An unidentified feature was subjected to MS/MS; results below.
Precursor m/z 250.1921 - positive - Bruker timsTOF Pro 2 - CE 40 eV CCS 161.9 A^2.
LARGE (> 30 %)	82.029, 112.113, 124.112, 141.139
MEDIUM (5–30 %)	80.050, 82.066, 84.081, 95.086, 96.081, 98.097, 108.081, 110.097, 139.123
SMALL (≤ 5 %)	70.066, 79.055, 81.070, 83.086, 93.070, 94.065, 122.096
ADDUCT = [M+H]+
FORMULA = C14H23N3O
SMILES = CCc1nocc1CN1CCC2(CCCNC2)C1
